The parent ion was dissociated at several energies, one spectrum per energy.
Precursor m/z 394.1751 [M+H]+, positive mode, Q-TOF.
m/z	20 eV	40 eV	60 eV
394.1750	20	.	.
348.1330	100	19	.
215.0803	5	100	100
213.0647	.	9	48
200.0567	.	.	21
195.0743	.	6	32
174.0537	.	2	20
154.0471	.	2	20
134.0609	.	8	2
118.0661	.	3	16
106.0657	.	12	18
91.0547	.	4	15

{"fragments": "348.1330 C18H17F3N3O+, 200.0567 C9H7F3N2+, 174.0537 C8H7F3N+, 91.0547 C7H7+", "formula": "C20H22F3N3O2", "smiles": "FC(F)(F)c1nc(C)nc2c1CC(C(=O)Nc1cccc(COCC)c1)CC2"}
